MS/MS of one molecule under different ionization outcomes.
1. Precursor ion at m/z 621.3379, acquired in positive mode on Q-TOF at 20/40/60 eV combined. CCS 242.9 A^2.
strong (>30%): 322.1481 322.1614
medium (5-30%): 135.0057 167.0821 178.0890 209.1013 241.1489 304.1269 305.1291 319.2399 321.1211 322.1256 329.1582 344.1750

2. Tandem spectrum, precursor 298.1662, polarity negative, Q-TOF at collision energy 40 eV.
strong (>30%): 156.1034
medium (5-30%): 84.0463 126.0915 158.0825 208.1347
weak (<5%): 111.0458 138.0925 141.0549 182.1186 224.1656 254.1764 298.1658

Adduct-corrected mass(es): 299.1743 from 621.3379 as [2M+Na]+, 299.1735 from 298.1662 as [M-H]-.
FORMULA: C15H25NO5
FRAGMENTS: from the [M-H]- precursor, 208.1347 C12H18NO2-, 158.0825 C7H12NO3-, 156.1034 C8H14NO2-, 126.0915 C7H12NO-, 84.0463 C4H6NO-
SMILES: CC(C)C1OCCC1C(=O)NC1(CC(=O)O)CCOCC1
